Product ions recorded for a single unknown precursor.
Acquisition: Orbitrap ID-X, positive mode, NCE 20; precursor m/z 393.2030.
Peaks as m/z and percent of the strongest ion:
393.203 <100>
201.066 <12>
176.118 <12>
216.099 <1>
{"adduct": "[M+H]+", "formula": "C21H24N6O2", "smiles": "Cc1ccc(N2CCCC(NC(=O)c3ccc(-n4c(C)c[nH]c4=O)cc3)C2)nn1"}
